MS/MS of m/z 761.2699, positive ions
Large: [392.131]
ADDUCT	[2M+Na]+
NEUTRAL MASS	369.1399
FORMULA	C21H23NO3S
INSTRUMENT	Bruker timsTOF Pro 2
COLLISION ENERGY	40 eV
CCS	262.8
